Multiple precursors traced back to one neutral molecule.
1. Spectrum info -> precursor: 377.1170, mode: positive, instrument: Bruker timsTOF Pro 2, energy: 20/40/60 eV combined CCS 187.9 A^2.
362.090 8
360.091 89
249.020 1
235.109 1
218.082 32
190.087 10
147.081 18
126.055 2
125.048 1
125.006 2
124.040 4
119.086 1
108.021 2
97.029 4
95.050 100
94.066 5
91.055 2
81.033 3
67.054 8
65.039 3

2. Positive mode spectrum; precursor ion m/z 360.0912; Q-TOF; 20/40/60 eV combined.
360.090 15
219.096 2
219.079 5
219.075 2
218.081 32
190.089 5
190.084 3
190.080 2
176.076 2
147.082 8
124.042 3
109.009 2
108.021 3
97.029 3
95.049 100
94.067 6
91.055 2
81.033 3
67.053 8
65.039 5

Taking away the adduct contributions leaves 376.1097 from 377.1170 as [M+H]+, 376.1105 from 360.0912 as [M+H-NH3]+.
Question: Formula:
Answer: C18H20N2O5S
Question: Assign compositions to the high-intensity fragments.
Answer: from the [M+H]+ precursor, 360.091 C18H18NO5S+, 218.082 C12H12NO3+, 190.087 C11H12NO2+, 95.050 C6H7O+, 67.054 C5H7+
Question: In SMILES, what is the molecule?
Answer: NC(=O)C1CCCC1NC(=O)c1ccc(CS(=O)(=O)c2ccccc2)o1
